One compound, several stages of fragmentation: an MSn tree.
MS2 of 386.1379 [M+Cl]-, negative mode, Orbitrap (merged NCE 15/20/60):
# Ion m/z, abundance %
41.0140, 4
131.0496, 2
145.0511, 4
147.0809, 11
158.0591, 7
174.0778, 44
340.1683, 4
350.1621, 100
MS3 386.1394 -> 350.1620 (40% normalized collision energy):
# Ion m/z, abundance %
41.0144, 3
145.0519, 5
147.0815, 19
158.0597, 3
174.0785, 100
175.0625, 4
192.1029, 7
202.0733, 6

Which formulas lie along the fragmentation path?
C19H21ClN5O2- -(ClH)-> C19H20N5O2-
{"formula": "C19H21N5O2", "smiles": "CC(O)(CCc1ccccc1)C(=O)NCc1nc(-c2ccccn2)n[nH]1"}
